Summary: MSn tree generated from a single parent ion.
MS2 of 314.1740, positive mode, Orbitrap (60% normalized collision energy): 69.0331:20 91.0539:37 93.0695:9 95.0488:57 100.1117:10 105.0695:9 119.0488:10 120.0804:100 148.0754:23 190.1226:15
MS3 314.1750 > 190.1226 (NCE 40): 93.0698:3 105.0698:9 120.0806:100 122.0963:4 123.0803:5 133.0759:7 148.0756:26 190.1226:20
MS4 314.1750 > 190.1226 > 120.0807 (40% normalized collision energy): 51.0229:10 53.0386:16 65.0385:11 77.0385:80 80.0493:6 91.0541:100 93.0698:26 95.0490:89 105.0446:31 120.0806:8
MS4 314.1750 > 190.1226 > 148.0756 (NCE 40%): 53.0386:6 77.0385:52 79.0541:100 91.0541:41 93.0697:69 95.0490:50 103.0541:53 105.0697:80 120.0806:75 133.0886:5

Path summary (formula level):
C19H24NO3+ -(C7H8O2)-> C12H16NO+ -(C4H6O)-> C8H10N+
C19H24NO3+ -(C7H8O2)-> C12H16NO+ -(C3H6)-> C9H10NO+
Q: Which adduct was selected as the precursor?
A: [M+H]+
Q: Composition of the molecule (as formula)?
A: C19H23NO3
Q: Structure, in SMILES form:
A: COc1ccccc1OCCCC(=O)Nc1ccc(C)c(C)c1
